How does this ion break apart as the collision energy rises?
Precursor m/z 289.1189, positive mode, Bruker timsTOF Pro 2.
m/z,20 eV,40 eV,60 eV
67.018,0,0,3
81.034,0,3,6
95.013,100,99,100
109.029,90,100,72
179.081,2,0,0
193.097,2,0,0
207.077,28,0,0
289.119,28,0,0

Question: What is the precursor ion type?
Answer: [M+H]+
Question: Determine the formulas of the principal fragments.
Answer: 207.077 C10H11N2O3+, 109.029 C6H5O2+, 95.013 C5H3O2+
Question: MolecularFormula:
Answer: C15H16N2O4
Question: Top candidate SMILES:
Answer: Cc1ccoc1C(=O)N1CCN(C(=O)c2ccoc2)CC1
